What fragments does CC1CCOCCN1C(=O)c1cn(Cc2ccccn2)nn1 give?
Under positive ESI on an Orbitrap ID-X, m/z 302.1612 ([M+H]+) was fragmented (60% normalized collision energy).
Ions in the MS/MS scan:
x:65.0383 | relInt:16; x:80.0491 | relInt:6; x:92.0491 | relInt:19; x:93.0569 | relInt:13; x:94.0647 | relInt:3; x:110.0596 | relInt:100; x:131.0600 | relInt:7; x:132.0678 | relInt:3; x:133.0756 | relInt:4; x:159.0549 | relInt:3
